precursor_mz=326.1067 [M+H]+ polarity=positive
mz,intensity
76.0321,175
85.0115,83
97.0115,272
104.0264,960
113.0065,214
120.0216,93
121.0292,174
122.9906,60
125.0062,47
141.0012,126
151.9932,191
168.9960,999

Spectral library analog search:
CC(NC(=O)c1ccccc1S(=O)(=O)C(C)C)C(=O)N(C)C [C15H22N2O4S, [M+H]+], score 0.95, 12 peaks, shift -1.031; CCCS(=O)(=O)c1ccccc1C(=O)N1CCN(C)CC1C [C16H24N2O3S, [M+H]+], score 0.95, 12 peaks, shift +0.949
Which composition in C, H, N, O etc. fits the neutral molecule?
C15H19NO5S
What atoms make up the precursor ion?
C15H20NO5S+
What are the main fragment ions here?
168.9960 C7H5O3S+; 151.9932 C7H4O2S+; 113.0065 C5H5OS+; 104.0264 C7H4O+; 97.0115 C5H5S+
What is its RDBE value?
7
Annotation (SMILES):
CCS(=O)(=O)c1ccccc1C(=O)N1CCC(C)(C(=O)O)C1
Which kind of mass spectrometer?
Bruker timsTOF Pro 2
Which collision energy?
60 eV
Collision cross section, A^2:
168.2
